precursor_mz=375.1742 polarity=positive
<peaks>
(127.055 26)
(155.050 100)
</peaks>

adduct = [M+H]+
candidate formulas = C15H29F3N2OS2 (-1.1 ppm), C20H26N2O3S (+1.4 ppm), C25H23FO2 (-3.4 ppm), C16H25F2N4O2P (-3.7 ppm), C15H24F2N6OS (-8.3 ppm); 89 CHNOPSFCl formulas within 10 ppm
formula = C20H26N2O3S
rdbe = 9
smiles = O=S(=O)(NCC1CCCN(C(=O)c2cccc3ccccc23)C1)C(C)C
name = N-{[1-(naphthalene-1-carbonyl)piperidin-3-yl]methyl}propane-2-sulfonamide
instrument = Bruker timsTOF Pro 2
collision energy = 40 eV
ccs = 186.8
